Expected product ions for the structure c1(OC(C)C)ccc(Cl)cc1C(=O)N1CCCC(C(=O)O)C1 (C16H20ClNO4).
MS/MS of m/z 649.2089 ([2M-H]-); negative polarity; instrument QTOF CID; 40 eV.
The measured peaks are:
m/z 324.1014 intensiteit 100 [C16H19ClNO4-] / m/z 282.0539 intensiteit 3 [C13H13ClNO4-] / m/z 280.1108 intensiteit 13 [C15H19ClNO2-]
Ion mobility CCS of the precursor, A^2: 235.5
